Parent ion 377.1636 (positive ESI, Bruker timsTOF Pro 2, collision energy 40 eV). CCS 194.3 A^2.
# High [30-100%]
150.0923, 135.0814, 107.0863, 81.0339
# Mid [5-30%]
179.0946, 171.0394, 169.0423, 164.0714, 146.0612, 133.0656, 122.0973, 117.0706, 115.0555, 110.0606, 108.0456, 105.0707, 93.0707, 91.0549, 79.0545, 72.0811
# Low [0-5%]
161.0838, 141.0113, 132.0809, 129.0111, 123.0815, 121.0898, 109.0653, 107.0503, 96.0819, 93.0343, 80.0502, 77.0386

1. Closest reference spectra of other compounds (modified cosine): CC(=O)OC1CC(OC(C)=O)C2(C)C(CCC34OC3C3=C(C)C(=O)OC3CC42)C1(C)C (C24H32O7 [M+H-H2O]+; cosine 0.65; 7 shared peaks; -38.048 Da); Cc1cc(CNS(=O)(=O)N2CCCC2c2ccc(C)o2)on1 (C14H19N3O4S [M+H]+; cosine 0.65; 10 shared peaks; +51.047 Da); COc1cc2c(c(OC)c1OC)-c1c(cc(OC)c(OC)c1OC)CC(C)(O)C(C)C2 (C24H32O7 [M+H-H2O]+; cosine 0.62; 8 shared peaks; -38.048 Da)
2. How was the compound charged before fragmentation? [M+H]+
3. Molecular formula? C20H25ClN2O3
4. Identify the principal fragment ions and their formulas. 150.0923 C9H12NO+, 135.0814 C9H11O+, 117.0706 C9H9+, 107.0863 C8H11+, 81.0339 C5H5O+
5. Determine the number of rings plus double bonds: 9
6. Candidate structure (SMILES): CC(C)(Oc1ccc(Cl)cc1)C(=O)NCC(c1ccco1)N1CCCC1
